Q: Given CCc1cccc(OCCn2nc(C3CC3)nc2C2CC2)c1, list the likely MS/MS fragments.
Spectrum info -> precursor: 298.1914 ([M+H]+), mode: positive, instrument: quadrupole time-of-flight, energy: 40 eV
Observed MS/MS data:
77.039 = 0.07 C6H5+
93.071 = 0.08 C7H9+
103.055 = 0.08 C8H7+
105.071 = 0.11 C8H9+
121.066 = 0.20 C8H9O+
122.072 = 0.11 C6H8N3+
148.088 = 0.14 C8H10N3+
149.096 = 0.08 C10H13O+
150.104 = 0.79 C8H12N3+
162.103 = 1.00 C9H12N3+
176.119 = 0.30 C10H14N3+
298.193 = 0.09 C18H24N3O+
